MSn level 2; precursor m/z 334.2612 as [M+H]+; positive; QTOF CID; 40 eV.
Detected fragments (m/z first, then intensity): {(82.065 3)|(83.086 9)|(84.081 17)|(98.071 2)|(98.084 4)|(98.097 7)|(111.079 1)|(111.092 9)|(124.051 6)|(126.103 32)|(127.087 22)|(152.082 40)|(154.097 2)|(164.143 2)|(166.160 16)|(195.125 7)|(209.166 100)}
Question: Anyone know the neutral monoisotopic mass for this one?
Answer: 333.2529
Question: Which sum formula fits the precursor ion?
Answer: C18H32N5O+
Question: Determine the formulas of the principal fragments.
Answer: 209.166 C12H21N2O+, 152.082 C7H10N3O+, 126.103 C6H12N3+
Question: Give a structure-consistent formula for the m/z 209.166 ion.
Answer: C12H21N2O+
Question: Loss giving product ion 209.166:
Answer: C6H11N3
Question: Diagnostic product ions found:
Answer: 84.081 = tetrahydropyridinium (piperidine type)
Question: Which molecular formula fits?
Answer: C18H31N5O
Question: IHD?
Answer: 6
Question: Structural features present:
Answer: tertiary amine; urea; piperidine; pyrazole
Question: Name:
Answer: 1-[1-(cyclopentylmethyl)piperidin-4-yl]-3-(3-ethyl-1-methyl-1H-pyrazol-5-yl)urea
Question: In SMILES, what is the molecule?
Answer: CCc1cc(NC(=O)NC2CCN(CC3CCCC3)CC2)n(C)n1
